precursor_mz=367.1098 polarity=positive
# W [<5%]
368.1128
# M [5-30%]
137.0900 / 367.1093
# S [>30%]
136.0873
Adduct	[M+H]+
Neutral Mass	366.1014
Formula	C17H20Cl2N4O
Rdbe	9
Groups	amide, secondary amine, benzene ring, pyrazole, aryl chloride
Smiles	Cn1ncc2c1CCNC2C(=O)NCCCc1c(Cl)cccc1Cl
Instrument	Bruker timsTOF Pro 2
Collision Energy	20 eV
Ccs	182.6
